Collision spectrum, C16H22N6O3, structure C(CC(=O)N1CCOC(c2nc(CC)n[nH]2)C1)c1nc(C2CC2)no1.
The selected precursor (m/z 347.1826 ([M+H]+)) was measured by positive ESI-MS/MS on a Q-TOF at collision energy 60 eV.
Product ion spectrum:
s (30-100%)	83.061 112.087 124.087 140.082
m (5-30%)	71.061 72.045 111.079 183.124
